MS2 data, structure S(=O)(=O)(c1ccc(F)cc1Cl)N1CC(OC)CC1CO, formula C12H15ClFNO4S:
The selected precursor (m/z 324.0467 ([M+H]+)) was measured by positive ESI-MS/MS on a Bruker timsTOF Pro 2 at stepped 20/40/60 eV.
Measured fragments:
    306.037;30 "C12H14ClFNO3S+"
    292.021;64 "C11H12ClFNO3S+"
    274.010;46 "C11H10ClFNO2S+"
    192.953;80 "C6H3ClFO2S+"
    156.997;29
    144.986;46
    128.991;100 "C6H3ClF+"
    99.068;28 "C5H9NO+"
